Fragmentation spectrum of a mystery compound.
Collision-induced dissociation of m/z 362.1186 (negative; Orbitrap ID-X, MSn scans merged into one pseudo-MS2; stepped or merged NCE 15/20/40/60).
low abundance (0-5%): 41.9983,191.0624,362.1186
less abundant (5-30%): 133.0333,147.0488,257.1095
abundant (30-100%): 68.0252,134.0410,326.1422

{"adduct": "[M+Cl]-", "formula": "C17H18FN5O", "groups": "amide; benzene ring; indole; piperidine; aryl fluoride", "smiles": "C1CC(Cn2ccnn2)CN(C(=O)c2cc3cc(F)ccc3[nH]2)C1"}
